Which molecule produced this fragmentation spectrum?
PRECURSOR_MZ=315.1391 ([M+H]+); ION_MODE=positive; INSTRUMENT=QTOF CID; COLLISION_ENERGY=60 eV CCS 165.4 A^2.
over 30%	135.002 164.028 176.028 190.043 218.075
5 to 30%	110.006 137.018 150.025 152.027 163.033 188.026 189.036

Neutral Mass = 314.1314
Fragments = 218.075 C11H12N3S+; 190.043 C9H8N3S+; 189.036 C9H7N3S+; 176.028 C8H6N3S+; 164.028 C7H6N3S+; 152.027 C6H6N3S+; 137.018 C6H5N2S+; 135.002 C6H3N2S+
Formula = C15H18N6S
Smiles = Cc1nc(C)n(CC2CCCN2c2ncnc3sccc23)n1
